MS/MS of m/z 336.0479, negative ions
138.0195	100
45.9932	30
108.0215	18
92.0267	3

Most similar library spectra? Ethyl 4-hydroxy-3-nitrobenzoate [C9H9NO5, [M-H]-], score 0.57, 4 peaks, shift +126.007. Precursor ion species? [M+Cl]-. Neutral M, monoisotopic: 301.0798. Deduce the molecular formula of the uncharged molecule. C12H15NO8. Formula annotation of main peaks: 138.0195 C6H4NO3-, 45.9932 NO2-. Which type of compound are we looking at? Organic oxygen compounds > Organooxygen compounds > Carbohydrates and carbohydrate conjugates. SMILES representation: c1cccc(OC2OC(CO)C(O)C(O)C2O)c1[N+](=O)[O-]. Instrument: Orbitrap ID-X, MSn scans merged into one pseudo-MS2. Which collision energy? stepped or merged NCE 15/20/40/60.
